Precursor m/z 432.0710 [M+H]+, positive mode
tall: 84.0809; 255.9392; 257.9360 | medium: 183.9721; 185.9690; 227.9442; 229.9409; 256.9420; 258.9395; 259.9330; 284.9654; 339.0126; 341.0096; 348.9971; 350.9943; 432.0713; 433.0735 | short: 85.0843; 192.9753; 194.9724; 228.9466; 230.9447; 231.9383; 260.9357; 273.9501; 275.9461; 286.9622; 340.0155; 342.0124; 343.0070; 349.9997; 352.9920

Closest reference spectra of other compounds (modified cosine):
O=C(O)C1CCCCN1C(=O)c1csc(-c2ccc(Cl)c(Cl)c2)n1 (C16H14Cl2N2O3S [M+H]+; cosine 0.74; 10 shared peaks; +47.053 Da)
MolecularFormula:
C21H19Cl2N3OS
Enter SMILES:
O=C(c1csc(-c2ccc(Cl)c(Cl)c2)n1)N1CCC(Nc2ccccc2)CC1
MS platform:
Bruker timsTOF Pro 2
Collision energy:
20/40/60 eV combined
Collision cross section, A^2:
194.3
